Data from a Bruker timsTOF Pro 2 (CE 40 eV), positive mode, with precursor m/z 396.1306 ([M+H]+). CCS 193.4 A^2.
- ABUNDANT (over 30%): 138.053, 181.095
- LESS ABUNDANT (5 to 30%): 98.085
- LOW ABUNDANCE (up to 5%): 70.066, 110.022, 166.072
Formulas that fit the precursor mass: C15H22FNO10 (+1.4 ppm), C16H18FN5O6 (-2.0 ppm), C16H21ClF3N3O3 (+2.5 ppm), C14H18ClN9O3 (+3.1 ppm), C13H20F6N3O2P (+9.1 ppm); 143 CHNOPSFCl formulas within 10 ppm
Write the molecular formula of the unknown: C16H21ClF3N3O3
Which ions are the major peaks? 181.095 C7H12F3N2+; 138.053 C5H7F3N+; 98.085 C5H10N2+
What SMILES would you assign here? c1c(Cl)c(OC)cc(NC(=O)CN2CCN(CC(F)(F)F)CC2)c1OC
What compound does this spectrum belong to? N-(4-chloro-2,5-dimethoxyphenyl)-2-[4-(2,2,2-trifluoroethyl)piperazin-1-yl]acetamide
